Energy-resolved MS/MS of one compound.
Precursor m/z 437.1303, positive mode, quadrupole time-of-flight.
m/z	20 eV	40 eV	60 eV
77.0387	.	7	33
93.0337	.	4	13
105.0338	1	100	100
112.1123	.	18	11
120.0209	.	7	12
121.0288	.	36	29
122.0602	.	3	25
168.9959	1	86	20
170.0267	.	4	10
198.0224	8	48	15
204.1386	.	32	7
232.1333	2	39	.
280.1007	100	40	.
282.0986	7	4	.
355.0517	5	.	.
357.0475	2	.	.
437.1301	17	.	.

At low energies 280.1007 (C14H18NO3S+) dominates the spectrum; 105.0338 (C7H5O+) does so at high energies.
Name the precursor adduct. [M+H]+
Annotate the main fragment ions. 280.1007 C14H18NO3S+, 198.0224 C8H8NO3S+, 168.9959 C7H5O3S+, 122.0602 C7H8NO+, 112.1123 C7H14N+, 105.0338 C7H5O+, 93.0337 C6H5O+, 77.0387 C6H5+
Write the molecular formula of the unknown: C21H25ClN2O4S
Suggested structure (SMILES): COc1ccc(Cl)cc1NC(=O)c1cccc(S(=O)(=O)N(C)C2CCCCC2)c1
